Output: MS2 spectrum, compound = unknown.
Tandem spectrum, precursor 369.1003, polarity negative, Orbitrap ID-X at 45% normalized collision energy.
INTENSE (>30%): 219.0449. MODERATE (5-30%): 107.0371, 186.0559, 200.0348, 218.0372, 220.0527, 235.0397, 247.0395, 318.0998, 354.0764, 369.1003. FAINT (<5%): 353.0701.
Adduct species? [M-H]-. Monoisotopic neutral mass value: 370.1084. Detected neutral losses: CH3 (a methyl radical) to 354.0764. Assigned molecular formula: C20H19ClN2O3. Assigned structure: COc1ccc(NC(=O)c2ccc(NC3=C(C)C(=O)CC3)c(Cl)c2)cc1.
